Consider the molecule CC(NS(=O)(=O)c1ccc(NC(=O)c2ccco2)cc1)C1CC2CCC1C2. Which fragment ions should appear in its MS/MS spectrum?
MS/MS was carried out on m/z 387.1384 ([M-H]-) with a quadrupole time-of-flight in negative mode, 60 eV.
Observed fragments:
319.112 0.20 <C16H19N2O3S-> | 276.106 0.08 <C15H18NO2S-> | 239.119 0.06 | 201.043 0.10 | 197.002 0.11 <C7H5N2O3S-> | 185.048 1.00 <C11H7NO2-> | 181.992 0.41 <C7H4NO3S-> | 134.025 0.12 | 118.030 0.30 <C7H4NO-> | 117.022 0.28 <C7H3NO-> | 67.020 0.13 <C4H3O-> | 63.963 0.04 <O2S->
